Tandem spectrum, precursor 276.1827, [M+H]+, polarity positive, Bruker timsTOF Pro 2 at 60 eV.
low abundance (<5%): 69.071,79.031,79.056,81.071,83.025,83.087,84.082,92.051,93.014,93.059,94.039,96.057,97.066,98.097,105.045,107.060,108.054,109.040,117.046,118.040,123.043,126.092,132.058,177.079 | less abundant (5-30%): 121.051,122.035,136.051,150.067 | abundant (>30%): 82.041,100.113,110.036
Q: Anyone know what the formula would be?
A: C14H21N5O
Q: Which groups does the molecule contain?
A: nitrile, urea, pyrrolidine, pyrazole
Q: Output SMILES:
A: CC1(C)CCN(C(=O)Nc2ccn(CCCC#N)n2)C1
